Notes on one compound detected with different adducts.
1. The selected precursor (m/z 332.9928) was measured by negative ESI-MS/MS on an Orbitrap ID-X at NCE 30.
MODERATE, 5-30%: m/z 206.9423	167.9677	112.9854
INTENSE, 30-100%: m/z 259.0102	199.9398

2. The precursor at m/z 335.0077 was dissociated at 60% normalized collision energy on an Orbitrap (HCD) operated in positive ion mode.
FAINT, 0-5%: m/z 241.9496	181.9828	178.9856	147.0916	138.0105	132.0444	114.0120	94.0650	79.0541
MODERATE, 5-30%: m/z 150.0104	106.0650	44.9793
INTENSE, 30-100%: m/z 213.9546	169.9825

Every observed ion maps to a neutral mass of 334.0001 from 332.9928 as [M-H]-; 334.0004 from 335.0077 as [M+H]+.
1. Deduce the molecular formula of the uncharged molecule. C15H11ClN2OS2
2. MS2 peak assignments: from the [M-H]- precursor, 199.9398 C7H3ClNS2-, 167.9677 C7H3ClNS-
3. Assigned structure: c1ccccc1NC(=O)CSc1nc2cc(Cl)ccc2s1
